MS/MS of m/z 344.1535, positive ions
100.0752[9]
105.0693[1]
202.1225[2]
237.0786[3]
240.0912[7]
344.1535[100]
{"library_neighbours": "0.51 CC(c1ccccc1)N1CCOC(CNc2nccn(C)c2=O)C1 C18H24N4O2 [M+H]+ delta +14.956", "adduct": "[M+H]+", "neutral_mass": "343.1467", "candidate_formulas": "C17H21N5OS (-1.3 ppm), C12H24F2N3O4P (-3.0 ppm), C13H24ClF2N3O3 (-3.5 ppm), C9H20ClF2N9O (+4.3 ppm); 22 CHNOPSFCl formulas within 5 ppm", "formula": "C17H21N5OS", "fragments": "240.0912 C9H14N5OS+", "smiles": "CCn1c(SCCc2ccccc2)nnc1-c1cn(C)nc1OC", "instrument": "Orbitrap ID-X", "collision_energy": "20% (normalized)"}
